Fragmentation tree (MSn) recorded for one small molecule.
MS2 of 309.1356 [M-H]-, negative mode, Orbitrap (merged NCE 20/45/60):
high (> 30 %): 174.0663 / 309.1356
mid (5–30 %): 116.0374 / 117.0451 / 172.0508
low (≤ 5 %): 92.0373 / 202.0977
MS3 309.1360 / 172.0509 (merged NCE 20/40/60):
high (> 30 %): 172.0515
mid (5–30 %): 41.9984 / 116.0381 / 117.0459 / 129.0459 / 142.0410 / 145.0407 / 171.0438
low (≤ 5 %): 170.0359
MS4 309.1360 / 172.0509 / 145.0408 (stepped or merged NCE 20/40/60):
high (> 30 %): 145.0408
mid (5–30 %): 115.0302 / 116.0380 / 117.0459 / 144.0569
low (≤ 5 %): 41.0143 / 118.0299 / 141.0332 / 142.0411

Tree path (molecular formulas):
C17H17N4O2-, minus C8H11NO gives C9H6N3O-, minus CHN gives C8H5N2O-
Assigned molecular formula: C17H18N4O2. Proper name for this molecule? N-[(2-ETHOXYPYRIDIN-3-YL)METHYL]-N-METHYL-1H-1,3-BENZODIAZOLE-5-CARBOXAMIDE. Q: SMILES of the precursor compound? c12cc(C(=O)N(C)Cc3cccnc3OCC)ccc1nc[nH]2.
